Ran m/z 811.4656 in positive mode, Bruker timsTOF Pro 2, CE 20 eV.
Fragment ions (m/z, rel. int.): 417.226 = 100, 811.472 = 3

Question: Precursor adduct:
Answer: [2M+Na]+
Question: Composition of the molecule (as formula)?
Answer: C23H30N4O2
Question: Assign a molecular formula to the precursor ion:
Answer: C46H60N8NaO4+
